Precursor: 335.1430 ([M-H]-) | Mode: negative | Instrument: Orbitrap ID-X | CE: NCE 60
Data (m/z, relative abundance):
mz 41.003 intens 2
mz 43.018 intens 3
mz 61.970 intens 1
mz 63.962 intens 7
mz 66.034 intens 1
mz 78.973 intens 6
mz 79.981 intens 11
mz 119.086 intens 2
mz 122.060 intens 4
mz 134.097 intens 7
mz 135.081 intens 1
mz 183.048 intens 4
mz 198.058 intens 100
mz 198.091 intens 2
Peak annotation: 198.058 C9H12NO2S-; 79.981 H2NO2S-; 63.962 O2S-
Give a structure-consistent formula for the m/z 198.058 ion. C9H12NO2S-
Formula: C17H24N2O3S
In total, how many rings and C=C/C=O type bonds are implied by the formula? 7
Which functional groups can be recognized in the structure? alcohol, sulfonamide, benzene ring
Inferred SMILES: Cc1cc(C)c(S(=O)(=O)NCCC(O)c2cccn2C)cc1C
